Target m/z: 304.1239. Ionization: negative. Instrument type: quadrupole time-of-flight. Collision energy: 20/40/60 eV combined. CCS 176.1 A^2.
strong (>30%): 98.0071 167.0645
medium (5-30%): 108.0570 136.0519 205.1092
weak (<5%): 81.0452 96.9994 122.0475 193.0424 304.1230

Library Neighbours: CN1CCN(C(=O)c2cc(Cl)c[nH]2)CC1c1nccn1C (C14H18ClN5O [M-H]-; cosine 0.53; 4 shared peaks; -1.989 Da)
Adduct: [M-H]-
Neutral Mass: 305.1310
Candidate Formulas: C14H19N5OS (+0.5 ppm), C10H22ClF2N3O3 (-2.0 ppm), C11H20FN5O2S (-3.3 ppm); 27 CHNOPSFCl formulas within 10 ppm
Formula: C14H19N5OS
Groups: urea; pyrazole; thiazole
Smiles: Cc1csc(C(NC(=O)NCc2ccnn2C)C2CC2)n1
